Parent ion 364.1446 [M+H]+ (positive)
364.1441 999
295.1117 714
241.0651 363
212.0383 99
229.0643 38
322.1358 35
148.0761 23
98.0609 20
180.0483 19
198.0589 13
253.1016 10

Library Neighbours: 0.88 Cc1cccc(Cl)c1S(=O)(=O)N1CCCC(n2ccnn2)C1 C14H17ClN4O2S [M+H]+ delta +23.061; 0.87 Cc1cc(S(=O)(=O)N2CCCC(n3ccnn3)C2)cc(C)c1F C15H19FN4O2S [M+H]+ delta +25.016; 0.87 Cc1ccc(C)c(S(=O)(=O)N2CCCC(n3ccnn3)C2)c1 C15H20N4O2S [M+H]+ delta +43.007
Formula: C16H21N5O3S
Groups: amide; sulfonamide; benzene ring; piperidine
Smiles: c1cc(S(=O)(=O)N2CCC(n3cncn3)CC2)cc(NC(C)=O)c1C
Instrument: Bruker timsTOF Pro 2
Collision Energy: 20 eV
Ccs: 177.8
